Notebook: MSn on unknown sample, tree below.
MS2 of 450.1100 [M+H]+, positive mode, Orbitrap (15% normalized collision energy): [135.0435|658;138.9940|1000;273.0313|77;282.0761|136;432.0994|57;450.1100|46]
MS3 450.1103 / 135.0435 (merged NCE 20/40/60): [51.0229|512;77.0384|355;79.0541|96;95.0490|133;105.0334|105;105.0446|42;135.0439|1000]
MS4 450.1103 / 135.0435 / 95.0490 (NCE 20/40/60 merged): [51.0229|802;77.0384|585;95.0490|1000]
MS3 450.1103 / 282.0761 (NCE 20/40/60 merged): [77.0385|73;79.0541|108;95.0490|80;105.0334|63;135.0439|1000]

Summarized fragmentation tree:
C25H21ClNO5+, minus C17H14ClNO3 gives C8H7O2+, minus C2O gives C6H7O+
C25H21ClNO5+, minus C9H9ClO gives C16H12NO4+
Q: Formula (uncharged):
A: C25H20ClNO5
Q: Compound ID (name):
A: 1-(1,3-benzodioxol-5-ylmethyl)-3-[2-(4-chlorophenyl)-1-methyl-2-oxoethyl]-3-hydroxy-1,3-dihydro-2H-indol-2-one
Q: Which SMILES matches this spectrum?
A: CC(C(=O)c1ccc(Cl)cc1)C1(O)C(=O)N(Cc2ccc3c(c2)OCO3)c2ccccc21
